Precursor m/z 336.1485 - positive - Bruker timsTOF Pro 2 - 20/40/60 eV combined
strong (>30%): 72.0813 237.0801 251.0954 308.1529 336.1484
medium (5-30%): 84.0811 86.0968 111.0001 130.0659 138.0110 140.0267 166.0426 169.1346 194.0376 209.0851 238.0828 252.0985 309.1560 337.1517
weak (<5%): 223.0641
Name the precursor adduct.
[M+H]+
Formulas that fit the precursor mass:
C12H19F2N5O4 (+2.1 ppm), C10H24F2N3O5P (-2.8 ppm), C17H22ClN3O2 (+3.5 ppm), C13H20F3N5S (+6.2 ppm), C14H23ClF5N (-8.0 ppm); 46 CHNOPSFCl formulas within 10 ppm
Elemental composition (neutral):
C17H22ClN3O2
Fragment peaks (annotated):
308.1529 C16H23ClN3O+; 251.0954 C13H16ClN2O+; 237.0801 C12H14ClN2O+; 169.1346 C9H17N2O+; 72.0813 C4H10N+
Canonical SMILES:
CCN1CCCN(C2CCN(c3ccccc3Cl)C2=O)CC1=O
